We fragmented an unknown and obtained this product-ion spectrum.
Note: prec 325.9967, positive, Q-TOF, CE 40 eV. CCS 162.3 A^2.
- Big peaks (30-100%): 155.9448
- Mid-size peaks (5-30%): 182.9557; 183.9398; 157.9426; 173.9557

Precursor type [M+H]+; M(neutral) = 325.9967 - 1.0073 = 324.9894 Da.
Elemental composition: C12H12BrN3OS, +3.0 ppm, RDBE 8.
Explained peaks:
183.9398 C6H3BrNO+, loss of C6H10N2S
182.9557 C6H4BrN2+, loss of C6H9NOS
155.9448 C5H3BrN+, loss of C7H10N2OS
Bond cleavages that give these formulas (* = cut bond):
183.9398 *C(=O)c1ccc(Br)cn1
155.9448 *c1ccc(Br)cn1
Confirmed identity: 5-bromo-N-ethyl-N-(4-methyl-1,3-thiazol-2-yl)pyridine-2-carboxamide, C12H12BrN3OS, CCN(C(=O)c1ccc(Br)cn1)c1nc(C)cs1
